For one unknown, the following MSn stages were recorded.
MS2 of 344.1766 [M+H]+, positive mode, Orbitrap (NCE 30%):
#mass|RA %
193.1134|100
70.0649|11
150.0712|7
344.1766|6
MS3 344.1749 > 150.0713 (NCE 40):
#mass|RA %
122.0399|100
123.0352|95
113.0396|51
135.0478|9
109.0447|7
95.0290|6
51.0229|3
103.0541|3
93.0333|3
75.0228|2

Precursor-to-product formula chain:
C19H23FN3O2+ -(C10H14N2O2)-> C9H9FN+
Question: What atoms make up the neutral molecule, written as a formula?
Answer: C19H22FN3O2
Question: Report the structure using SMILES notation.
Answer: Cc1ccc(O)c(NC(=O)CN2CCN(c3ccc(F)cc3)CC2)c1
